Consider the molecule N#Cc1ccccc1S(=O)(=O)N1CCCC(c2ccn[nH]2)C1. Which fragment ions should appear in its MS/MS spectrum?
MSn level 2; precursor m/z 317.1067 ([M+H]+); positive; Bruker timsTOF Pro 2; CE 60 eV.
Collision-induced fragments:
[
m/z:120.0682; y:36
m/z:119.0607; y:100
m/z:108.0673; y:17
m/z:107.0607; y:29
m/z:102.0343; y:42
m/z:95.0607; y:25
m/z:81.0462; y:57
m/z:80.0500; y:19
]
CCS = 164.4
